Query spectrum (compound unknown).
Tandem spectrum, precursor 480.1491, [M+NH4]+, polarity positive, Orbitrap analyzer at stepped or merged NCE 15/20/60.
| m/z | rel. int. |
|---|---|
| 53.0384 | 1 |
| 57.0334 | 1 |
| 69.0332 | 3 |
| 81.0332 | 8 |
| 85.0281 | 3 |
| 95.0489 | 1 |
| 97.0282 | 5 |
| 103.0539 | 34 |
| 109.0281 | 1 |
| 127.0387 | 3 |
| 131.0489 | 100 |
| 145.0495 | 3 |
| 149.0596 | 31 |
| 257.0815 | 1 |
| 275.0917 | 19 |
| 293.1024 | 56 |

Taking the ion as [M+NH4]+, the neutral mass is 480.1491 - 18.0338 = 462.1153 Da.
Considering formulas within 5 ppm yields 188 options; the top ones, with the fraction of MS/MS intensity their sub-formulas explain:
C21H17F3N4O5 +0.4 ppm, 100%
C19H14N10O5 +0.9 ppm, 100%
C23H23FO7S +0.9 ppm, 100%
C22H22O11 -2.0 ppm, 100%
Tied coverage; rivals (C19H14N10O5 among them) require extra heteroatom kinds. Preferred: C22H22O11, -2.0 ppm, RDBE 12.
MS2 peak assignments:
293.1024 C15H17O6+, loss of C7H9NO5
275.0917 C15H15O5+, loss of C7H11NO6
149.0596 C9H9O2+, loss of C13H17NO9
131.0489 C9H7O+, loss of C13H19NO10
103.0539 C8H7+, loss of C14H19NO11
97.0282 C5H5O2+, loss of C17H21NO9
81.0332 C5H5O+, loss of C17H21NO10
Substructures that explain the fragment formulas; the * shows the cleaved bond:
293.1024 *C1OC(COC(=O)C=Cc2ccccc2)C(O)C(O)C1O
149.0596 *OC(=O)C=Cc1ccccc1
131.0489 *C(=O)C=Cc1ccccc1
103.0539 *C=Cc1ccccc1
Solution: 1-O-Galloyl-6-O-cinnamoylglucose (C22H22O11), SMILES O=C(C=Cc1ccccc1)OCC1OC(OC(=O)c2cc(O)c(O)c(O)c2)C(O)C(O)C1O.
